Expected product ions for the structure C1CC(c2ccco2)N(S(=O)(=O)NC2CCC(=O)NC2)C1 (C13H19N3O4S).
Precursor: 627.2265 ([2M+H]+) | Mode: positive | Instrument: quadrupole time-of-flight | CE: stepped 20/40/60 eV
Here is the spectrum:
mz	70.0660	77.0386	115.0875	136.0764	246.0887
I(rel)	41	38	100	53	34
